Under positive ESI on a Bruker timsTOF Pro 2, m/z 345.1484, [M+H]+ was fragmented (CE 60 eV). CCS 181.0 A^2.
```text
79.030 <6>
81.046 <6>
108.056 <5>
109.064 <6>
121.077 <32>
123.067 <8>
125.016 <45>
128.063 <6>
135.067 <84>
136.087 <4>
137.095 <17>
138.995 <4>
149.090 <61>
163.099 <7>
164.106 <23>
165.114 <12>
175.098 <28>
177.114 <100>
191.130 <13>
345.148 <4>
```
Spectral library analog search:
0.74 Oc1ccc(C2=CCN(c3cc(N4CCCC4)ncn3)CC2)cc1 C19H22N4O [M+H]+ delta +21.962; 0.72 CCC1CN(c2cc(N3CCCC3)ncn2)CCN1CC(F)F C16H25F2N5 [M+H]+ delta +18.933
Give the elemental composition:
C18H21ClN4O
Characteristic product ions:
125.016 = chlorobenzyl
What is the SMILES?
C1(c2ccc(Cl)cc2)C(O)CCN1c1cc(N2CCCC2)ncn1
